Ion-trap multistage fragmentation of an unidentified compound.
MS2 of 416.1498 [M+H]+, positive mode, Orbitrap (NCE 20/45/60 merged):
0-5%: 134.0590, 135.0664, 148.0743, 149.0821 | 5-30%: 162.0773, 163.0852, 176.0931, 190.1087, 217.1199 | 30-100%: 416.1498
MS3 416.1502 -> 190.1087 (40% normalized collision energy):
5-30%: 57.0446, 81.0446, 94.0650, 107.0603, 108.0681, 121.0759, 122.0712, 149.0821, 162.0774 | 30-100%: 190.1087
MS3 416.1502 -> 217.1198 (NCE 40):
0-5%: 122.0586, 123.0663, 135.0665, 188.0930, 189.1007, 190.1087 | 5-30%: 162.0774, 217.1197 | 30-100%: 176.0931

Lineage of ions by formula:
C18H22N7O3S+ -(C9H10N2O3S)-> C9H12N5+
C18H22N7O3S+ -(C8H9NO3S)-> C10H13N6+
1. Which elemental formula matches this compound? C18H21N7O3S
2. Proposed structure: CC(=O)Nc1ccc(S(=O)(=O)N2CCN(c3cnn4c(C)nnc4c3)CC2)cc1
3. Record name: N-{4-[(4-{3-METHYL-[1,2,4]TRIAZOLO[4,3-B]PYRIDAZIN-7-YL}PIPERAZIN-1-YL)SULFONYL]PHENYL}ACETAMIDE
